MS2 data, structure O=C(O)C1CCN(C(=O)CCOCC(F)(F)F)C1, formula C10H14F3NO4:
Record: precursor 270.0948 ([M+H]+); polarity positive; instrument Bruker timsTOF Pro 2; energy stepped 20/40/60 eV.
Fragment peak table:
strong (>30%): 270.0952 [C10H15F3NO4+] 116.0711 [C5H10NO2+] 98.0605 [C5H8NO+] 113.0213 [C3H4F3O+]
medium (5-30%): 70.0652 [C4H8N+] 170.0816 [C8H12NO3+] 252.0845 [C10H13F3NO3+] 83.0103 [C2H2F3+]
CCS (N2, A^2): 153.4
